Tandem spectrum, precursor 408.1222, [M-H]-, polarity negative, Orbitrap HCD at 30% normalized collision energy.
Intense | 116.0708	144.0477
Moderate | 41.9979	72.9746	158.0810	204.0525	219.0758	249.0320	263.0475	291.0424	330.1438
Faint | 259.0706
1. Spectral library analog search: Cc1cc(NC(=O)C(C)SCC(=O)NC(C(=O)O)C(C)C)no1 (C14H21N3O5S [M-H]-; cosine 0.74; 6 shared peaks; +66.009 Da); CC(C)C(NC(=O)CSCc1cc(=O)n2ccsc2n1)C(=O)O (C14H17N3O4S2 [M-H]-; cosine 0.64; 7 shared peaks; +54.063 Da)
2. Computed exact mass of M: 409.1308
3. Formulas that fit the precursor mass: C18H23N3O6S (-3.1 ppm), C13H27Cl2F2N5OS (+3.3 ppm), C14H25ClF4N3O2P (-3.5 ppm), C10H25ClFN7O5S (-3.8 ppm), C12H21FN7O6P (+4.8 ppm); 83 CHNOPSFCl formulas within 5 ppm
4. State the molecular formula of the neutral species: C18H23N3O6S
5. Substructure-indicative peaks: 41.9979 = cyanate
6. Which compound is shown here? rac-(2S)-2-[[2-[(6,7-dimethoxy-4-oxo-3H-quinazolin-2-yl)methylsulfanyl]acetyl]amino]-3-methyl-butanoic acid
7. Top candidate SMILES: COc1cc2[nH]c(CSCC(=O)NC(C(=O)O)C(C)C)nc(=O)c2cc1OC
